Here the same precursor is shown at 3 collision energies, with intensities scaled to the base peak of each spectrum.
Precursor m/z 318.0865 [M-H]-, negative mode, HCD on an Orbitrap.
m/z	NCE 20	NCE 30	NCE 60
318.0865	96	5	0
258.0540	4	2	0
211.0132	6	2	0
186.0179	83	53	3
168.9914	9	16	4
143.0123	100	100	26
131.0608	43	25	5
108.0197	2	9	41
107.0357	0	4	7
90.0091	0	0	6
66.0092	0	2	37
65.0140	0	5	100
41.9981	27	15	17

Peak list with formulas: 186.0179 C5H5ClN5O-; 168.9914 C5H2ClN4O-; 143.0123 C4H4ClN4-; 131.0608 C8H7N2-; 66.0092 C2N3-; 41.9981 CNO-
Which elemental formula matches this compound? C13H14ClN7O
Which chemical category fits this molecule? Pyrazines
Which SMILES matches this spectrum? NC(=NCc1ccccc1)NC(=O)c1nc(Cl)c(N)nc1N
Title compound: Benzamil
